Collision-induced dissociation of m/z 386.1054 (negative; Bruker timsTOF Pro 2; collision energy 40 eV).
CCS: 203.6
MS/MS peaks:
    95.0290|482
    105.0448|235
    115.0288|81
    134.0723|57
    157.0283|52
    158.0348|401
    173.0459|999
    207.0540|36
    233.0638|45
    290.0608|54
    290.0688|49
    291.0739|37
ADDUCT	[M-H]-
FORMULA	C21H14FN5O2
SMILES	Cn1c(C#N)ccc1-c1nc(-c2cccc(NC(=O)c3ccccc3F)c2)no1
